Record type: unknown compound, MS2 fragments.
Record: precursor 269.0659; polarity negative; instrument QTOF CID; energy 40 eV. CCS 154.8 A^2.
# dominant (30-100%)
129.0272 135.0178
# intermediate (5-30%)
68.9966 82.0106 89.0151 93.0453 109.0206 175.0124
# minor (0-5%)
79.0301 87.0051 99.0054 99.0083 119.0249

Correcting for [M-H]-, the parent compound comes out at 269.0659 + 1.0073 = 270.0732 Da.
30 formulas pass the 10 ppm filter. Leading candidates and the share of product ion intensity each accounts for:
C11H9F3N4O +1.2 ppm, 100%
C8H10F4N4O2 -3.0 ppm, 94%
C9H14F3N2O2P -4.9 ppm, 93%
C7H16FN4O2PS +6.0 ppm, 92%
C8H10N6O5 +7.1 ppm, 89%
Formula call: C11H9F3N4O | +1.2 ppm | RDBE 8
Annotated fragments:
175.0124 C6H2F3N2O-, loss of C5H6N2
135.0178 C4H2F3N2-, loss of C7H6N2O
129.0272 C5H3F2N2-, loss of C6H5FN2O
109.0206 C5H2FN2-, loss of C6H6F2N2O
93.0453 C5H5N2-, loss of C6H3F3N2O
89.0151 C5HN2-, loss of C6H7F3N2O
68.9966 CF3-, loss of C10H8N4O
Substructure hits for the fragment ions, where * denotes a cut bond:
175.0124 *C(=O)Cn1ccc(C(F)(F)F)n1
135.0178 *n1ccc(C(F)(F)F)n1
93.0453 *Nc1cccnc1
68.9966 *C(F)(F)F
Match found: C11H9F3N4O / O=C(Cn1ccc(C(F)(F)F)n1)Nc1cccnc1
